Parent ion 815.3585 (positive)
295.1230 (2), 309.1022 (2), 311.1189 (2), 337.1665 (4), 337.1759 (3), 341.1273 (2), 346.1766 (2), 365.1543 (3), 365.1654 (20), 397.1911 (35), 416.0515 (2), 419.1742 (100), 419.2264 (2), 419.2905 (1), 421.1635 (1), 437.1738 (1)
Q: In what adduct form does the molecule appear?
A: [2M+Na]+
Q: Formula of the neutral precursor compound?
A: C23H25FN2O3
Q: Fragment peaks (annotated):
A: 419.1742 C23H25FN2NaO3+; 365.1654 C22H22FN2O2+
Q: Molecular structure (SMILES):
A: COC(C)(C(=O)Nc1ccc2c(c1)CCC(=O)N2CC1CC1)c1ccccc1F
Q: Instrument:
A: Bruker timsTOF Pro 2
Q: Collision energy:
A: 60 eV
Q: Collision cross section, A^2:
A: 280.4
